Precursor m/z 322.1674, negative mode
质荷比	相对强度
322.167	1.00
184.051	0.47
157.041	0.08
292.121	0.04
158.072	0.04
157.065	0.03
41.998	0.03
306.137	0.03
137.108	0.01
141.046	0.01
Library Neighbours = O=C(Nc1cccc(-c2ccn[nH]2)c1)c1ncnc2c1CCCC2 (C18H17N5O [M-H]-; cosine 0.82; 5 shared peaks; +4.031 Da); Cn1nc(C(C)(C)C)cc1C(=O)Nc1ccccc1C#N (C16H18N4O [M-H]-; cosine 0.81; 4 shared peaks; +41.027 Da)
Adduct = [M-H]-
Formula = C18H21N5O
Smiles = c1(C(C)(C)C)nn(C)cc1C(=O)Nc1cccc(-c2cn[nH]c2)c1
Instrument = Orbitrap ID-X
Collision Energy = stepped or merged NCE 20/45/60
